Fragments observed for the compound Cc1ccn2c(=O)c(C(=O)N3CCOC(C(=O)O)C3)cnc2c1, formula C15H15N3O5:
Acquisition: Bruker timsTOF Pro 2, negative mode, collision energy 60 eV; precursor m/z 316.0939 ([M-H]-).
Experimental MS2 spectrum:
large (above 30% of base peak) | 131.061 [C8H7N2-]
medium (5-30%) | 156.057 [C9H6N3-], 130.052 [C5H8NO3-], 184.051 [C10H6N3O-], 107.062, 159.056 [C9H7N2O-]
small (below 5%) | 132.044
CCS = 178.3
